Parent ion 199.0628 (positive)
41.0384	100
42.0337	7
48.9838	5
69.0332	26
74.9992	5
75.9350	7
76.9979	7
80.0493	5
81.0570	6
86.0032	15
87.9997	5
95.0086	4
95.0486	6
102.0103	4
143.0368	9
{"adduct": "[M+H-H2O]+", "neutral_mass": "216.0666", "candidate_formulas": "C7H9FN4O3 (+1.0 ppm), C8H13N2O3P (-1.3 ppm), C4H14Cl2N6 (+1.8 ppm), C5H11F3N4S (+2.0 ppm), C9H13ClN2O2 (-2.2 ppm)", "formula": "C9H13ClN2O2", "fragments": "143.0368 C6H8ClN2+, 69.0332 C4H5O+, 41.0384 C3H5+", "rdbe": "4", "smiles": "Cc1nn(CC(C)C(=O)O)c(C)c1Cl", "name": "3-(4-chloro-3,5-dimethyl-1H-pyrazol-1-yl)-2-methylpropanoic acid", "instrument": "Orbitrap ID-X", "collision_energy": "NCE 60%"}
